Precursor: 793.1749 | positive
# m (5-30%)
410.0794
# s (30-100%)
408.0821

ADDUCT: [2M+Na]+
FORMULA: C19H19N3O2S2
INSTRUMENT: Bruker timsTOF Pro 2
COLLISION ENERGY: 40 eV
CCS: 270.4
